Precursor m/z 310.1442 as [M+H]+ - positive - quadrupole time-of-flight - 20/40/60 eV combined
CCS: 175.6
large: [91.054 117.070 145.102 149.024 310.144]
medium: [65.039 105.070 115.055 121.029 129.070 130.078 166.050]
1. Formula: C19H19NO3
2. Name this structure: 4-[(1-cyclopropyl-2-phenylethyl)carbamoyl]benzoic acid
3. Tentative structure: O=C(O)c1ccc(C(=O)NC(Cc2ccccc2)C2CC2)cc1
